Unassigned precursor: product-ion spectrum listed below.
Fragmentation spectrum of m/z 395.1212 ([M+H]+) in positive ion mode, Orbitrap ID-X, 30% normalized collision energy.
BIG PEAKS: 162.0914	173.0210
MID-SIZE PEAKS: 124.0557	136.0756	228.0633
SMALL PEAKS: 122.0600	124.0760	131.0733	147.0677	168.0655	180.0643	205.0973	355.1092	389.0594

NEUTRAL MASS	394.1140
PRECURSOR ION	C19H18F3N2O4+
FRAGMENTS	228.0633 C11H9F3NO+; 173.0210 C8H4F3O+; 162.0914 C10H12NO+; 136.0756 C8H10NO+
FORMULA	C19H17F3N2O4
RDBE	11
GROUPS	amide; methoxy; carbamate; benzene ring; trifluoromethyl
SMILES	COc1ccc(N2CC(CNC(=O)c3cccc(C(F)(F)F)c3)OC2=O)cc1
